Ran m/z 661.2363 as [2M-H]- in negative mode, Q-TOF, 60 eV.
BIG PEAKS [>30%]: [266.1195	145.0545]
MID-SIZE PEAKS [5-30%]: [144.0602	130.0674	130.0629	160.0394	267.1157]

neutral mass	331.1220
formula	C18H18FNO4
fragments	160.0394 C9H6NO2-
smiles	COc1cc(CNC(=O)C(C)c2ccccc2F)ccc1C(=O)O
name	4-{[2-(2-fluorophenyl)propanamido]methyl}-2-methoxybenzoic acid
